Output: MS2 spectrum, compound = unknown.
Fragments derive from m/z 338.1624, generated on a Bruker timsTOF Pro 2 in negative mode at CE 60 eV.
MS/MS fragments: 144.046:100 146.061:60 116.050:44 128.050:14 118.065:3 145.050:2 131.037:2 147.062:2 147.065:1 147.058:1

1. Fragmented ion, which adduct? [M-H]-
2. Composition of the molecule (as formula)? C18H21N5O2
3. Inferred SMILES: O=C1CC(C(=O)NCc2nnc3n2CCCCC3)c2ccccc2N1
